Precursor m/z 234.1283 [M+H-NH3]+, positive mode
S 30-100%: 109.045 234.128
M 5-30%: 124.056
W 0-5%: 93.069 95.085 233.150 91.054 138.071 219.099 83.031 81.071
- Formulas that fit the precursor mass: C14H19FN2O (-2.3 ppm), C17H18N2 (+2.3 ppm), C16H23Cl (-5.0 ppm); 8 CHNOPSFCl formulas within 10 ppm
- MolecularFormula: C14H19FN2O
- Structurally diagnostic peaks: 109.045 = fluorobenzyl
- What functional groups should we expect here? amide, secondary amine, benzene ring, aryl fluoride
- Structure, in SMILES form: c1(CNC2CCCCC2C(N)=O)ccccc1F
- What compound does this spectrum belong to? 2-{[(2-fluorophenyl)methyl]amino}cyclohexane-1-carboxamide
- Instrument: Bruker timsTOF Pro 2
- Collision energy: 20 eV
- CCS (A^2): 150.6
